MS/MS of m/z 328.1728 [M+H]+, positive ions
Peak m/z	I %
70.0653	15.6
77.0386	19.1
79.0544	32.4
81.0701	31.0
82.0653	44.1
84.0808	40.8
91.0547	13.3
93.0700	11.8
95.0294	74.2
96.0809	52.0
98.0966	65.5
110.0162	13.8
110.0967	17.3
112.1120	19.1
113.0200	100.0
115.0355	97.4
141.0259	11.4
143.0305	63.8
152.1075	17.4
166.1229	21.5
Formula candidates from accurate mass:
C12H29N3O3S2 (+1.5 ppm), C17H23F2NO3 (+2.8 ppm), C15H20F3N5 (-4.8 ppm), C10H26FN7S2 (-6.1 ppm), C23H21NO (+9.8 ppm); 30 CHNOPSFCl formulas within 10 ppm
Which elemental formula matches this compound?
C17H23F2NO3
Major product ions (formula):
143.0305 C7H5F2O+, 115.0355 C6H5F2+, 113.0200 C6H3F2+, 98.0966 C6H12N+, 96.0809 C6H10N+, 95.0294 C6H4F+, 84.0808 C5H10N+, 82.0653 C5H8N+
Product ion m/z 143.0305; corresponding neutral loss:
C10H19NO2
Detected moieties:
amide; alcohol; benzene ring; aryl fluoride
Which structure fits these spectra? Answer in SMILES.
CC(O)CC1CCCCCN1C(=O)COc1ccc(F)cc1F
Instrument:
Bruker timsTOF Pro 2
CE:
60 eV
Collision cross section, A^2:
173.4
